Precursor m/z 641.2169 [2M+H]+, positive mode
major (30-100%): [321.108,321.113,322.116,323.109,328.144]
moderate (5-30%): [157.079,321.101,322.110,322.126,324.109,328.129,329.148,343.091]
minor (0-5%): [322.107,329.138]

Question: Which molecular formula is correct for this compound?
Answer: C15H17ClN4O2
Question: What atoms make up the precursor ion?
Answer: C30H35Cl2N8O4+
Question: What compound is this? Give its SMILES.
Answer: Cc1ccc(C(=O)N2CCCC(c3nc(=O)[nH][nH]3)C2)c(Cl)c1
Question: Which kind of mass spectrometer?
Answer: Bruker timsTOF Pro 2
Question: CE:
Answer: 20 eV
Question: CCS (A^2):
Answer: 241.0
